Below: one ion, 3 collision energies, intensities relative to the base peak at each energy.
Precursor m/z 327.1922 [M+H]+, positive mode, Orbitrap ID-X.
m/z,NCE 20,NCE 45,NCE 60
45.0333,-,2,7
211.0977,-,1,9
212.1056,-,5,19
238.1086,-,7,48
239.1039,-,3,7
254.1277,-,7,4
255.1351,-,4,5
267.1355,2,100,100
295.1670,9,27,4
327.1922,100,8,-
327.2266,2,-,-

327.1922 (C17H23N6O+) is most intense at low collision energy but is overtaken by 267.1355 (C14H15N6+) at high collision energy.
1. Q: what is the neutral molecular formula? C17H22N6O
2. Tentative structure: c1(NCCCOC)nc(Nc2ccccc2C)c2cnn(C)c2n1
